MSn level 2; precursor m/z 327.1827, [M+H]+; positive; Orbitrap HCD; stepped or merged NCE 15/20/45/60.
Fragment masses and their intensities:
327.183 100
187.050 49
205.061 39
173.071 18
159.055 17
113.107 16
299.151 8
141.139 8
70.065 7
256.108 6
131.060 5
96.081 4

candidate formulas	C12H28Cl2N6 (+0.5 ppm), C13H25F3N4S (+0.7 ppm), C9H24FN8O2P (+3.2 ppm), C18H22N4O2 (+3.5 ppm); 15 CHNOPSFCl formulas within 5 ppm
formula	C18H22N4O2
precursor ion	C18H23N4O2+
fragments	299.151 C16H19N4O2+; 256.108 C14H14N3O2+; 187.050 C10H7N2O2+; 159.055 C9H7N2O+; 141.139 C8H17N2+; 131.060 C8H7N2+; 113.107 C6H13N2+; 70.065 C4H8N+
groups	amide, tertiary amine, pyridine, pyrrolidine
smiles	Cc1ccc2c(=O)c(C(=O)N3CCC(N4CCCC4)C3)c[nH]c2n1
